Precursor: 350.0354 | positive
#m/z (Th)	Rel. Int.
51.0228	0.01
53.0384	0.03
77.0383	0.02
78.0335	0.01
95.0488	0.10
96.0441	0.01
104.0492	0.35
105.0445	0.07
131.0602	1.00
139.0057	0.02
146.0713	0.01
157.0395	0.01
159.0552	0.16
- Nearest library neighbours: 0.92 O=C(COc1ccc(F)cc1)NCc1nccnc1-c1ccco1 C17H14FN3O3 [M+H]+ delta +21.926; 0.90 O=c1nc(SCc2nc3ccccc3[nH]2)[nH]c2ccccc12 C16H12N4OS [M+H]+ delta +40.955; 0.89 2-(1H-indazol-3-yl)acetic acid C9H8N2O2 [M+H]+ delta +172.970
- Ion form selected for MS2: [M+H]+
- Neutral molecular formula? C15H12ClN3O3S
- Contained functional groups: sulfonamide, benzene ring, furan, aryl chloride
- Translate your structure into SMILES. O=S(=O)(NCc1nccnc1-c1ccco1)c1ccccc1Cl
- Instrument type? Orbitrap ID-X
- Energy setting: NCE 60
